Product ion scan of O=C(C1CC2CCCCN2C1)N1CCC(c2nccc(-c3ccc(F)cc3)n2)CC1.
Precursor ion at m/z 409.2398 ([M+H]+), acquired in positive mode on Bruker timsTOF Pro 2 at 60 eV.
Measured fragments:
80.0499 = 11.7 C5H6N+, 81.0704 = 7.4 C6H9+, 94.0654 = 13.3 C6H8N+, 96.0812 = 12.4 C6H10N+, 106.0655 = 8.1 C7H8N+, 122.0968 = 63.6 C8H12N+, 124.0761 = 27.7 C7H10NO+, 124.1124 = 63.4 C8H14N+, 134.0968 = 30.3 C9H12N+, 150.0918 = 12.3 C9H12NO+, 152.1073 = 100.0 C9H14NO+, 227.0979 = 7.1 C14H12FN2+, 241.1140 = 31.5 C15H14FN2+, 258.1405 = 7.0 C15H17FN3+
Collision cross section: 209.2
